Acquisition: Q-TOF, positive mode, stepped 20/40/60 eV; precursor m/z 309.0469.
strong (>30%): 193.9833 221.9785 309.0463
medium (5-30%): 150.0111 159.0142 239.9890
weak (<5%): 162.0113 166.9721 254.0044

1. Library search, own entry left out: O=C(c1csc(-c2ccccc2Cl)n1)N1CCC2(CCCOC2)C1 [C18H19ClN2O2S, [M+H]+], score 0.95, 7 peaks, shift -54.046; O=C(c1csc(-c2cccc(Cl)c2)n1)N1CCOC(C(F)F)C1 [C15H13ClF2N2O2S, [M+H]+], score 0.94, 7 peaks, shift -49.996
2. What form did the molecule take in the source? [M+H]+
3. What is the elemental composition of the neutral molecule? C14H13ClN2O2S
4. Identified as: 2-(2-chlorophenyl)-4-(3-methoxyazetidine-1-carbonyl)-1,3-thiazole
5. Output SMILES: COC1CN(C(=O)c2csc(-c3ccccc3Cl)n2)C1
